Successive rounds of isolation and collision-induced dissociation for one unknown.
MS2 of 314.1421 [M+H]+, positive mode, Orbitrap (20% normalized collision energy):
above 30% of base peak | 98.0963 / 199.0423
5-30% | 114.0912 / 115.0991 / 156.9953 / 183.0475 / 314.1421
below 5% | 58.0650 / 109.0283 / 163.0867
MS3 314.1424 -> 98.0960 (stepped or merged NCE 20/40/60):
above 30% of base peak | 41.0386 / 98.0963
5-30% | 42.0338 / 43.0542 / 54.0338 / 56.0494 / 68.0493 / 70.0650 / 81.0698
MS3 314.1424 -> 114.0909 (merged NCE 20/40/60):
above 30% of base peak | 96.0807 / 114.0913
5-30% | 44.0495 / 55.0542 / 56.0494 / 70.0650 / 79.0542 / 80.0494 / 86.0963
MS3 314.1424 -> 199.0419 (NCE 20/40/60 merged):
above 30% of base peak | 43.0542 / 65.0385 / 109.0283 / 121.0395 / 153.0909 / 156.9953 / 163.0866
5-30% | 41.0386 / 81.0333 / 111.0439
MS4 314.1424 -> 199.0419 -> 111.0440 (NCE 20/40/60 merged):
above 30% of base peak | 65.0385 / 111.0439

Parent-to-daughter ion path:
C15H24NO4S+ -(C9H12O4S)-> C6H12N+
C15H24NO4S+ -(C9H12O3S)-> C6H12NO+
C15H24NO4S+ -(C6H13NO)-> C9H11O3S+
{"formula": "C15H23NO4S", "name": "2,6-dimethyl-4-[(4-propoxyphenyl)sulfonyl]morpholine", "smiles": "CCCOc1ccc(S(=O)(=O)N2CC(C)OC(C)C2)cc1"}
